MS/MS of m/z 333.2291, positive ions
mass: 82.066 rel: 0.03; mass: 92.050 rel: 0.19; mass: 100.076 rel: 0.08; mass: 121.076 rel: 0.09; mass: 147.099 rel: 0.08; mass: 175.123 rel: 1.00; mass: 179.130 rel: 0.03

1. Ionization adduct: [M+H]+
2. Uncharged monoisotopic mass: 332.2212
3. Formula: C18H28N4O2
4. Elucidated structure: CN1CCOC(C(=O)N(C)C2CCN(Cc3ccncc3)CC2)C1
5. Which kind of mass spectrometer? Bruker timsTOF Pro 2
6. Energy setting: 40 eV
7. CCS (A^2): 189.6
